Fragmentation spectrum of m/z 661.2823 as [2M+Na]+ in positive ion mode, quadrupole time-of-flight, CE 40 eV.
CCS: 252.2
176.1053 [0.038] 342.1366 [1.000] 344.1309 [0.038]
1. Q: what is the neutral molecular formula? C15H21N5OS
2. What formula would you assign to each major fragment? 342.1366 C15H21N5NaOS+; 176.1053 C9H15NNaO+
3. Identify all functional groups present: amide, thioether, pyrazole, pyrimidine
4. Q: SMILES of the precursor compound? Cn1ncc2c(SCCC(=O)NC3CCCCC3)ncnc21
5. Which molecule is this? N-cyclohexyl-3-({1-methyl-1H-pyrazolo[3,4-d]pyrimidin-4-yl}sulfanyl)propanamide
